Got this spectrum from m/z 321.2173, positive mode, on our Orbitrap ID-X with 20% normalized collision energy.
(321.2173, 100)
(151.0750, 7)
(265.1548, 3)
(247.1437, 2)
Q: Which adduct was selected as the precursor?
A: [M+H]+
Q: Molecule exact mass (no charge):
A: 320.2100
Q: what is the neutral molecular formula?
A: C18H28N2O3
Q: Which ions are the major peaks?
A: 265.1548 C14H21N2O3+; 151.0750 C9H11O2+
Q: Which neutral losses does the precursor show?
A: C4H8 (butene) to 265.1548
Q: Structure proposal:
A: COc1cc(CN2CCC(C(=O)NC(C)(C)C)C2)cc(OC)c1
